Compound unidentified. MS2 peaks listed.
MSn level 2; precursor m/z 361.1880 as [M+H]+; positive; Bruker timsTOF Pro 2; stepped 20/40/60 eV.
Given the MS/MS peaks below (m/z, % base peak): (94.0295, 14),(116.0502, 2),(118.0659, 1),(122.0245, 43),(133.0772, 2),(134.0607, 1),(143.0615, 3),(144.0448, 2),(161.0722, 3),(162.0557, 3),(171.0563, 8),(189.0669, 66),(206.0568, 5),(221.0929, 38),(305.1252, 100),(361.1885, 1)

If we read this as [M+H]+, the neutral should be 361.1880 - 1.0073 = 360.1807 Da.
Filtering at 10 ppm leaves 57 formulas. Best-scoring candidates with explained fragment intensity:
C18H24N4O4 +2.7 ppm, 100%
C10H28N6O6S +4.5 ppm, 59%
C13H25ClN8O2 +5.1 ppm, 71%
C12H25N8O3P +5.6 ppm, 74%
Top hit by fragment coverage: C18H24N4O4 [+2.7 ppm, RDBE 9]
MS2 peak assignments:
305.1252 C14H17N4O4+, loss of C4H8
221.0929 C11H13N2O3+, loss of C7H12N2O
189.0669 C10H9N2O2+, loss of C8H16N2O2
171.0563 C10H7N2O+, loss of C8H18N2O3
161.0722 C9H9N2O+, loss of C9H16N2O3
122.0245 C6H4NO2+, loss of C12H21N3O2
94.0295 C5H4NO+, loss of C13H21N3O3
Fragment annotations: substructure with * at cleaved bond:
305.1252 *Oc1cc(C(=O)N2CC(OC)CC2c2nnc(C)o2)ccn1
221.0929 *Oc1cc(C(=O)N2CC(OC)CC2*)ccn1
189.0669 *N(*)C(=O)c1ccnc(OC(C)CC)c1
122.0245 *Oc1cc(C(*)=O)ccn1
It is 2-(butan-2-yloxy)-4-[(2R,4R)-4-methoxy-2-(5-methyl-1,3,4-oxadiazol-2-yl)pyrrolidine-1-carbonyl]pyridine, C18H24N4O4; SMILES string n1nc(C2CC(OC)CN2C(=O)c2ccnc(OC(C)CC)c2)oc1C.
